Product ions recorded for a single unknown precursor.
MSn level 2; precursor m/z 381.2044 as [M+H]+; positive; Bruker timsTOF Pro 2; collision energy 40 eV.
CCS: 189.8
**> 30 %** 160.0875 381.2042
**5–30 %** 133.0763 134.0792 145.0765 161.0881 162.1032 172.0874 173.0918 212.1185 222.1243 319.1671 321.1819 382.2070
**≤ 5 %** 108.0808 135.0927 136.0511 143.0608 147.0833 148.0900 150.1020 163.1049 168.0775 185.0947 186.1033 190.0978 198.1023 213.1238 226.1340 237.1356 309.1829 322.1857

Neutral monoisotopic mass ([M+H]+): 381.2044 - 1.0073 = 380.1971 Da
Tolerance 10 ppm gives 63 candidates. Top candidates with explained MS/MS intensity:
C17H25FN6O3 -0.2 ppm, 83%
C18H29N4O3P -1.6 ppm, 82%
C20H24N6O2 +2.8 ppm, 82%
C17H28N6O2S -6.1 ppm, 80%
Result: C20H24N6O2 (+2.8 ppm, RDBE 12). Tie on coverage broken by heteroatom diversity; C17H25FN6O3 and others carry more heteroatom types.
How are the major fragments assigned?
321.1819 C18H21N6+, loss of C2H4O2
222.1243 C11H16N3O2+, loss of C9H9N3
212.1185 C13H14N3+, loss of C7H11N3O2
172.0874 C10H10N3+, loss of C10H15N3O2
162.1032 C9H12N3+, loss of C11H13N3O2
160.0875 C9H10N3+, loss of C11H15N3O2
133.0763 C8H9N2+, loss of C12H16N4O2
Likely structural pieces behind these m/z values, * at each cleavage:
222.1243 *CCCC(C*)c1n[nH]cc1NC(=O)COC
160.0875 *N(*)c1ncnc2ccc(C)cc12
Everything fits COCC(=O)Nc1c[nH]nc1C1CCCN(c2ncnc3ccc(C)cc23)C1, a C20H24N6O2 molecule.
